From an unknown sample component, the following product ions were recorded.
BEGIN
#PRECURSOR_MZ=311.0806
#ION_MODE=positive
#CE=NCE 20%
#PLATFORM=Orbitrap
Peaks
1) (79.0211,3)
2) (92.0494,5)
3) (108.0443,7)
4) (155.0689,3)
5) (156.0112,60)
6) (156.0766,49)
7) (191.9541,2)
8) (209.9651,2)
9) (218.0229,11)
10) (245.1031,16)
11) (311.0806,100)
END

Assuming [M+H]+, what neutral mass results? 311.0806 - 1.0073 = 310.0733 Da.
5 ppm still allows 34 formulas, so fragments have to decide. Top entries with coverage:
C12H14N4O4S -0.8 ppm, 98%
C10H8F2N8O2 -1.6 ppm, 86%
C11H12FN6O2P -3.3 ppm, 86%
C12H12ClFN6O -3.8 ppm, 54%
C9H15FN4O5S -4.5 ppm, 87%
Since C12H14N4O4S explains more fragment intensity than any rival, it was chosen (-0.8 ppm, RDBE 8).
Main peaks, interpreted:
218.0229 C6H8N3O4S+, loss of C6H7N
156.0766 C6H10N3O2+, loss of C6H5NO2S
156.0112 C6H6NO2S+, loss of C6H9N3O2
92.0494 C6H6N+, loss of C6H9N3O4S
Substructures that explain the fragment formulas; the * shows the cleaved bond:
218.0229 *S(=O)(=O)Nc1cc(OC)nc(OC)n1
156.0766 *Nc1cc(OC)nc(OC)n1
156.0112 *S(=O)(=O)c1ccc(N)cc1
92.0494 *c1ccc(N)cc1
Assigned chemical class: Benzene and substituted derivatives / Benzenesulfonamides
The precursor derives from sulfadimethoxine (C12H14N4O4S), SMILES COc1cc(NS(=O)(=O)c2ccc(N)cc2)nc(OC)n1.
